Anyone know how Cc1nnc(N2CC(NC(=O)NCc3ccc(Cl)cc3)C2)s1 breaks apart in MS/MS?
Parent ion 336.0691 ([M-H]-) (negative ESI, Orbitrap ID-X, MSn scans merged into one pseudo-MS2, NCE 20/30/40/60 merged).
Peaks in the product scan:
169.0546 999 C6H9N4S-
336.0685 707 C14H15ClN5OS-
41.9980 461 CNO-
74.0069 276
96.0567 265 C4H6N3-
113.0054 241 C3H3N3S-
57.9756 204
128.0288 154 C4H6N3S-
